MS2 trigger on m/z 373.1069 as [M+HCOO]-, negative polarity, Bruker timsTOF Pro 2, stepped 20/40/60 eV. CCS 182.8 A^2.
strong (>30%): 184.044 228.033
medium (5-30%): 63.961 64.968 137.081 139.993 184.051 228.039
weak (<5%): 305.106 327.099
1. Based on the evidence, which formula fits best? C14H20N2O5S
2. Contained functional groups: ester; amide; sulfonamide; benzene ring
3. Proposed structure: CC(C)NC(=O)COC(=O)c1ccc(S(=O)(=O)N(C)C)cc1
